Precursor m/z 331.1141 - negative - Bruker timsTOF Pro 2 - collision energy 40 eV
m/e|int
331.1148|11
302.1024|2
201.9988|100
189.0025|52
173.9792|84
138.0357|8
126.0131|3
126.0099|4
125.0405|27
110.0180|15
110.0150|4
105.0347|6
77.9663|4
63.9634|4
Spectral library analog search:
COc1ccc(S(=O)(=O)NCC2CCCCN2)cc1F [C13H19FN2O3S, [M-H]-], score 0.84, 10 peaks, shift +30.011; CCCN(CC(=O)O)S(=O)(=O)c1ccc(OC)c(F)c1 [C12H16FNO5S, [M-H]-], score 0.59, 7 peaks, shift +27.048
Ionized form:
[M-H]-
Which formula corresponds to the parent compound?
C14H21FN2O4S
Precursor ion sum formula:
C14H20FN2O4S-
Structural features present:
methoxy, tertiary amine, sulfonamide, benzene ring, morpholine, aryl fluoride
Elucidated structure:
COc1ccc(S(=O)(=O)NCC(C)N2CCOCC2)cc1F
